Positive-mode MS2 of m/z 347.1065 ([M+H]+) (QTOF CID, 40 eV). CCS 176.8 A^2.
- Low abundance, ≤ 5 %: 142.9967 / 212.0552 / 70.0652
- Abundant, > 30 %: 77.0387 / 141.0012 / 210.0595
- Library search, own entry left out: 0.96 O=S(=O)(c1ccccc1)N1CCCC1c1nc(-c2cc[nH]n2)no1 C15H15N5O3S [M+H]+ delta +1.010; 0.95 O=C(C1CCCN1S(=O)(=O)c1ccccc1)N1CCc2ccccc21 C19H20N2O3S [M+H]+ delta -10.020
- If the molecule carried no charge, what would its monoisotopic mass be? 346.0987
- MolecularFormula: C17H18N2O4S
- Major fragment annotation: 210.0595 C10H12NO2S+; 141.0012 C6H5O2S+; 77.0387 C6H5+
- Detected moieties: amide; phenol; sulfonamide; benzene ring; pyrrolidine
- Translate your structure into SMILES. C1CCC(C(=O)Nc2ccccc2O)N1S(=O)(=O)c1ccccc1
